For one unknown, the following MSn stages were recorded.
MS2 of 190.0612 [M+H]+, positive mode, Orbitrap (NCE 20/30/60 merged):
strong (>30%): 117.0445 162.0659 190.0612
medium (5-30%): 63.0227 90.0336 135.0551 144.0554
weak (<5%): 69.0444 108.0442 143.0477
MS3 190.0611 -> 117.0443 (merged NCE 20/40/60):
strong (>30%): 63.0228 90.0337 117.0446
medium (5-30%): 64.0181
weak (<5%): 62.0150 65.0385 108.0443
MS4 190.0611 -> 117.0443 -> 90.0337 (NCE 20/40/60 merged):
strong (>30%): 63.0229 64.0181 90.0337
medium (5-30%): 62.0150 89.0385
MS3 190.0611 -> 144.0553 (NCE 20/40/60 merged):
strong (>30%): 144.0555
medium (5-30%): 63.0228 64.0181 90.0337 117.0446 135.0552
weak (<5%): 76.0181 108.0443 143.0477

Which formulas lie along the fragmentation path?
C9H8N3O2+ -(CH2O2)-> C8H6N3+
{"formula": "C9H7N3O2", "smiles": "O=C(O)c1cccc(-n2cccn2)n1"}
